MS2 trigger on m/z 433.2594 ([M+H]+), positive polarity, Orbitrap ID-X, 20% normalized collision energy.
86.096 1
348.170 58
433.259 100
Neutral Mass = 432.2525
Formula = C26H32N4O2
Precursor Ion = C26H33N4O2+
Groups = amide; lactam; benzene ring; imidazole
Smiles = CCCCN1CC(c2nc3ccccc3n2CC(=O)N(c2ccccc2)C(C)C)CC1=O
